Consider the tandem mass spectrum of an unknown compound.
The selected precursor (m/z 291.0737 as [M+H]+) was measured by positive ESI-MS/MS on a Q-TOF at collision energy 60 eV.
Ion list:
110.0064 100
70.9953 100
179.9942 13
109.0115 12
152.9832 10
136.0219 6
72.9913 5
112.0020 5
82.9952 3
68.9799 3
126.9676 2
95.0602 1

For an [M+H]+ ion, the uncharged species has mass 291.0737 - 1.0073 = 290.0664 Da.
57 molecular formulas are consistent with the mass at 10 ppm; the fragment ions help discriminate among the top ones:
C13H14N4S2 +1.5 ppm, 98%
C10H15FN4OS2 -2.4 ppm, 98%
C10H12F2N4O2S +5.2 ppm, 100%
Coverage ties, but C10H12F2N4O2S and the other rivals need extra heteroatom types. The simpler C13H14N4S2 is right (+1.5 ppm; RDBE 9).
Peak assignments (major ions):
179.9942 C8H6NS2+, loss of C5H9N3
110.0064 C5H4NS+, loss of C8H11N3S
82.9952 C4H3S+, loss of C9H12N4S
68.9799 C3HS+, loss of C10H14N4S
The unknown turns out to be [2-(1H-pyrazol-1-yl)ethyl]({[2-(thiophen-2-yl)-1,3-thiazol-4-yl]methyl})amine; its formula is C13H14N4S2 and its SMILES is c1csc(-c2nc(CNCCn3cccn3)cs2)c1.
